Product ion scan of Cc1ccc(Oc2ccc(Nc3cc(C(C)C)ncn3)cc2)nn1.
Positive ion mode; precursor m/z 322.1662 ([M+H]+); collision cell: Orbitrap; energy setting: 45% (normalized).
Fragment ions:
strong (>30%): 322.166 306.135 212.118 278.129
medium (5-30%): 307.143 67.054 212.081 197.095
